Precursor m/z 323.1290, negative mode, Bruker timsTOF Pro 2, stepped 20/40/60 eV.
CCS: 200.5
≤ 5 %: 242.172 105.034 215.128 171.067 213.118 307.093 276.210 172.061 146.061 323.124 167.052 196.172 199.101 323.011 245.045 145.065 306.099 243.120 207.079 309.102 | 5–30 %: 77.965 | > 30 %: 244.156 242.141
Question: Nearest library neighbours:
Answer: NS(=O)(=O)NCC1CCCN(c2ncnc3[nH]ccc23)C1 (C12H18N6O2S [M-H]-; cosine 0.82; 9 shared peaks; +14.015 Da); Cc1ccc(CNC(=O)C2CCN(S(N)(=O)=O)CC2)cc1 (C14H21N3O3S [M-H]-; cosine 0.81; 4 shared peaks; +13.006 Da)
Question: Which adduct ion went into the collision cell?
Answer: [M-H]-
Question: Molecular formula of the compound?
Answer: C13H20N6O2S
Question: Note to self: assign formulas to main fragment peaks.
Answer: 244.156 C13H18N5-, 242.141 C13H16N5-, 77.965 NO2S-
Question: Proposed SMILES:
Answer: Cc1nc(N2CCCC(CNS(N)(=O)=O)C2)c2cc[nH]c2n1
